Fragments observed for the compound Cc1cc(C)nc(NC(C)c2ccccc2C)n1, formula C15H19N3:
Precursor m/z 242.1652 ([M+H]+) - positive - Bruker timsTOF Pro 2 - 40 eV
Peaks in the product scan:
67.030 2
77.039 3 C6H5+
80.050 2
82.066 9
91.055 31 C7H7+
93.070 2 C7H9+
103.055 6 C8H7+
104.062 5 C8H8+
107.061 34 C6H7N2+
115.054 3 C9H7+
117.070 20 C9H9+
119.086 60 C9H11+
124.088 100 C6H10N3+
150.104 2 C8H12N3+
CCS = 153.5
